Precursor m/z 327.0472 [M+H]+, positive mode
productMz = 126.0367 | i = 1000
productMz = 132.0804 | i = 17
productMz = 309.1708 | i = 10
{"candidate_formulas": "C8H17F2O7PS (-0.4 ppm), C10H15O10P (-1.1 ppm), C13H14N2O4S2 (+1.3 ppm), C11H15ClO9 (-1.6 ppm); 51 CHNOPSFCl formulas within 5 ppm", "formula": "C13H14N2O4S2", "smiles": "CC(C)(NS(=O)(=O)c1cccc(C(=O)O)c1)c1nccs1", "instrument": "Orbitrap ID-X", "collision_energy": "NCE 20%"}
